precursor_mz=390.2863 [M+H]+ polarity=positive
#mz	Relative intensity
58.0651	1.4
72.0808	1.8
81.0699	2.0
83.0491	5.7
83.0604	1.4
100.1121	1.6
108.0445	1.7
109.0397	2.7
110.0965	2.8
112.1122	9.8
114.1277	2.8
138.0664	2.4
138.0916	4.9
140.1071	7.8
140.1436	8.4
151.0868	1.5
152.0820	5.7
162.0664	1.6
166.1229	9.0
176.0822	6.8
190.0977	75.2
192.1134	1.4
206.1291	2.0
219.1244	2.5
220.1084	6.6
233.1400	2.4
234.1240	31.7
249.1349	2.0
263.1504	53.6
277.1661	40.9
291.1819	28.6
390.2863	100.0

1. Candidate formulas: C21H35N5O2 (-0.1 ppm), C21H43NOS2 (+1.1 ppm), C18H36FN5O3 (-3.1 ppm), C20H39NO6 (+3.3 ppm), C19H40N3O3P (-4.4 ppm); 8 CHNOPSFCl formulas within 5 ppm
2. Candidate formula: C21H35N5O2
3. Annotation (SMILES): C1CN(CCCNC(=O)CC2CCN(c3ccnc(OC)n3)CC2)CCC1C
4. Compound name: 2-[1-(2-METHOXYPYRIMIDIN-4-YL)PIPERIDIN-4-YL]-N-[3-(4-METHYLPIPERIDIN-1-YL)PROPYL]ACETAMIDE
5. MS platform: Orbitrap ID-X
6. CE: NCE 20/30/60 merged
